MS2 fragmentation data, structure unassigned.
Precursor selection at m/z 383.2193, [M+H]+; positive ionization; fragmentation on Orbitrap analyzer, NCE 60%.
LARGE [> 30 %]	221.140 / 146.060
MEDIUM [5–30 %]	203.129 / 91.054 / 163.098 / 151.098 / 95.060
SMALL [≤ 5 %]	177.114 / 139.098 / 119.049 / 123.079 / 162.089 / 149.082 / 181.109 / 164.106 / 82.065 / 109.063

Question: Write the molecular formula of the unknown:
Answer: C20H26N6O2
Question: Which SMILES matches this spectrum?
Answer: COc1ccc(CNCC2CC(O)CN2c2cc(N(C)C)ncn2)cc1C#N
